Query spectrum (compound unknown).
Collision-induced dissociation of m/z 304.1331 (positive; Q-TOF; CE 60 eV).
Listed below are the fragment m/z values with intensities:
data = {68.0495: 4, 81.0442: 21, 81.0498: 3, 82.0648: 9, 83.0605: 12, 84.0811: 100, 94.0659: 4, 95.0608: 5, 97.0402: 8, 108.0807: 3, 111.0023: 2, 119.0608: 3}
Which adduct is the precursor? [M+H]+
Exact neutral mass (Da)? 303.1253
Composition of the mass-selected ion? C12H22N3O4S+
Main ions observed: 94.0659 C6H8N+, 84.0811 C5H10N+, 83.0605 C4H7N2+, 82.0648 C5H8N+, 81.0442 C4H5N2+, 68.0495 C4H6N+
Note: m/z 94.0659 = C6H8N+
Which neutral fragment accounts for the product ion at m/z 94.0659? C6H14N2O4S
Formula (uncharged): C12H21N3O4S
What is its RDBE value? 4
Which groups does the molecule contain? methoxy; sulfonamide; morpholine; pyrazole
Connectivity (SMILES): COCC1CN(S(=O)(=O)c2ccnn2C)CC(C)(C)O1
